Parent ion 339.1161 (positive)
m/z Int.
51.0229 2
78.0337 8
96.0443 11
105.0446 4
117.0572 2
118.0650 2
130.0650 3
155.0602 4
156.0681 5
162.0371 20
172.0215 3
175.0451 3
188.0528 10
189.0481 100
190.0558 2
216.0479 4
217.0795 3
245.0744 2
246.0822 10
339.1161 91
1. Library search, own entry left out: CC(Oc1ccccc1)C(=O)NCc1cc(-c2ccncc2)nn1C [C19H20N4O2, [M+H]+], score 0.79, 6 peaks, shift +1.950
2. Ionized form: [M+H]+
3. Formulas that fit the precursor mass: C19H18N2O2S (-0.2 ppm), C9H16F2N8O2S (+1.0 ppm), C11H20ClFN6OS (-1.1 ppm), C8H18ClF3N6O3 (+2.1 ppm), C12H21ClFN4O2P (+4.0 ppm); 39 CHNOPSFCl formulas within 5 ppm
4. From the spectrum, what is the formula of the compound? C19H18N2O2S
5. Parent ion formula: C19H19N2O2S+
6. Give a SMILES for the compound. CC(Oc1ccccc1)C(=O)NCc1ccnc(-c2ccsc2)c1
7. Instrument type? Orbitrap ID-X, MSn scans merged into one pseudo-MS2
8. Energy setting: NCE 20/40/45/60 merged
